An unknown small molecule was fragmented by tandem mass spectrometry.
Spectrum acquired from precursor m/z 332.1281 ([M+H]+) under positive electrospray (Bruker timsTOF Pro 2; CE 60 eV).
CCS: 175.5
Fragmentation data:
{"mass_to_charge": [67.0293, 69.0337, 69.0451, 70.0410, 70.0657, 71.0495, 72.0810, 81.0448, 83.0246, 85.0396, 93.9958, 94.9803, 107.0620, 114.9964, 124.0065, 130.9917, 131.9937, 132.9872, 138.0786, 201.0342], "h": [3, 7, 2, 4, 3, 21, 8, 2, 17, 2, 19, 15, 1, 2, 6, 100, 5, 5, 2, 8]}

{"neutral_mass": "331.1202", "precursor_ion": "C13H22N3O5S+", "formula": "C13H21N3O5S", "groups": "ester, methoxy, sulfonamide, pyrazole", "smiles": "CCCN(CC(=O)OC)S(=O)(=O)c1cnn(C2CCOC2)c1"}
